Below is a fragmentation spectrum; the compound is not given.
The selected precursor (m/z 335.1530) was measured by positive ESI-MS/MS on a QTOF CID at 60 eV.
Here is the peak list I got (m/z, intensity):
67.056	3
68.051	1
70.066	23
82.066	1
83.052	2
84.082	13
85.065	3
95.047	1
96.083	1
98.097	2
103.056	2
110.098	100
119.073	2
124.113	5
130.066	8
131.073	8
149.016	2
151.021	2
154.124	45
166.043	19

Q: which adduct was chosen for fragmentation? [M+H]+. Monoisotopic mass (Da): 334.1448. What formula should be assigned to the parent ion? C18H24ClN2O2+. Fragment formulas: 154.124 C9H16NO+, 110.098 C7H12N+, 70.066 C4H8N+. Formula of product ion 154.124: C9H16NO+. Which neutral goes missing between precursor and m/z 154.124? C9H8ClNO. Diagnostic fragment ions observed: 70.066 = pyrrolinium (proline/pyrrolidine immonium). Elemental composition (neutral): C18H23ClN2O2. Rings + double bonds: 8. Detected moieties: amide; tertiary amine; benzene ring; pyrrolidine; aryl chloride. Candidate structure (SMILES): O=C(C1CCCN1C1CCOCC1)N1CCc2ccc(Cl)cc21.
